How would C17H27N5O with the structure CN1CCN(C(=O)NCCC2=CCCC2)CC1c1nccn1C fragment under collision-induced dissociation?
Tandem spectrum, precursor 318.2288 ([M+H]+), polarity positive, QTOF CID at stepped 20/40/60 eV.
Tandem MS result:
strong (>30%): 83.060 97.076 99.092 181.145 236.176 318.229
medium (5-30%): 70.065 95.086 111.056 141.090 142.098 154.098 207.125
weak (<5%): 85.076
CCS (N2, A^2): 177.2
